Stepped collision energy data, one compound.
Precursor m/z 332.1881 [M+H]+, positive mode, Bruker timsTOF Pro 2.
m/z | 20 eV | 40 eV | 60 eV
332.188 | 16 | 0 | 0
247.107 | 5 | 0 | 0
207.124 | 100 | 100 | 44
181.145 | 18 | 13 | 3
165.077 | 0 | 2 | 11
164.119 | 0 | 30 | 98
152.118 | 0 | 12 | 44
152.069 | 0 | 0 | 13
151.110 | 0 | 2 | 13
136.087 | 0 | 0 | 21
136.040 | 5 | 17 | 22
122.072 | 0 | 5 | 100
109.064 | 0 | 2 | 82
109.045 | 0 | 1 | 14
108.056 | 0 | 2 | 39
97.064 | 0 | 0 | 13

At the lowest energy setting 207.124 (C10H15N4O+) is the base peak; at the highest, 122.072 (C6H8N3+) is.
fragments: 207.124 C10H15N4O+, 181.145 C9H17N4+, 165.077 C7H9N4O+, 164.119 C9H14N3+, 152.118 C8H14N3+, 152.069 C6H8N4O+, 136.087 C7H10N3+, 136.040 C5H4N4O+
formula: C17H22FN5O
smiles: O=C(NCCc1nnc2n1CCCCC2)NCc1ccc(F)cc1
name: 1-[(4-fluorophenyl)methyl]-3-(2-{5H,6H,7H,8H,9H-[1,2,4]triazolo[4,3-a]azepin-3-yl}ethyl)urea
